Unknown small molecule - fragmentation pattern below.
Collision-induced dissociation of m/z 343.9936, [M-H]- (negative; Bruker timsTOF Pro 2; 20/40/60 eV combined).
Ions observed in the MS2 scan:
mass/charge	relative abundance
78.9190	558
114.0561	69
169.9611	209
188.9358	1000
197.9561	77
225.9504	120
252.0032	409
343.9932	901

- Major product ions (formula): 252.0032 C11H11BrNO-; 188.9358 C6H3BrFO-; 78.9190 Br-
- Precursor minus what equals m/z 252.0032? C2HFO3
- Which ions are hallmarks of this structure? 78.9190 = bromide
- Write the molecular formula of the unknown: C13H13BrFNO4
- What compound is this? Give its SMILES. O=C(O)C1CCN(C(=O)COc2ccc(Br)cc2F)C1
- What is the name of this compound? 1-[2-(4-bromo-2-fluorophenoxy)acetyl]pyrrolidine-3-carboxylic acid
